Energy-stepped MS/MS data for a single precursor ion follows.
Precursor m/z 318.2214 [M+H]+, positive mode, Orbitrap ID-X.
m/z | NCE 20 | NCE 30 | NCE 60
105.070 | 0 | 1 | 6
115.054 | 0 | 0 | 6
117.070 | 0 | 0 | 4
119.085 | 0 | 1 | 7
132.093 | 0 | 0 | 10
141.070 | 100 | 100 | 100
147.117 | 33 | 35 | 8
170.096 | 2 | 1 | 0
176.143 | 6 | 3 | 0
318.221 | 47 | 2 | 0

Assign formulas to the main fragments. 147.117 C11H15+; 141.070 C11H9+. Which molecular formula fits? C23H27N. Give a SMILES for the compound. CN(Cc1ccc(C(C)(C)C)cc1)Cc1cccc2ccccc12. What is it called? butenafine.
